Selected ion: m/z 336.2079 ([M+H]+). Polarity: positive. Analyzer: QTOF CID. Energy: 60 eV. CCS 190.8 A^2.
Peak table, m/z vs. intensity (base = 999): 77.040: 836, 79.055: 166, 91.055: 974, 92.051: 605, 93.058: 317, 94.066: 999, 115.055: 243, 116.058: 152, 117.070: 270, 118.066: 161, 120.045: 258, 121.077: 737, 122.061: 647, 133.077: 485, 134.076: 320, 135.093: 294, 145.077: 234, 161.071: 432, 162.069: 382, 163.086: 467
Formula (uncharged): C21H25N3O
Assigned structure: Cc1ncc(C(=O)N2CCC(c3ccccc3)CC2C)c(C2CC2)n1
